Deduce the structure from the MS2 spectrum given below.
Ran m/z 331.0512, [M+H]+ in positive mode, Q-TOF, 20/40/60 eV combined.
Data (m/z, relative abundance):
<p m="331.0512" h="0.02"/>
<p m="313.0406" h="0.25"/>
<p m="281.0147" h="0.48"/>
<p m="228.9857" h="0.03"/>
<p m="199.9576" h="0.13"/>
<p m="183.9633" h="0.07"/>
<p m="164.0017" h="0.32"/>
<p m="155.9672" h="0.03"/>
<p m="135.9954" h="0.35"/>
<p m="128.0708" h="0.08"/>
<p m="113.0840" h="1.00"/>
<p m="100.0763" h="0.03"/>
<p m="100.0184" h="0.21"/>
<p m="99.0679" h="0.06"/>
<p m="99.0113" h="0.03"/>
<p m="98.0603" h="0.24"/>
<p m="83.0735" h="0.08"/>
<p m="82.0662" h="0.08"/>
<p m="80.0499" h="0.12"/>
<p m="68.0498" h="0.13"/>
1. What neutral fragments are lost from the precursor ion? H2O (water) to 313.0406
2. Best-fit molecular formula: C13H15ClN2O4S
3. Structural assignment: COC1CC(CO)N(S(=O)(=O)c2ccc(C#N)cc2Cl)C1
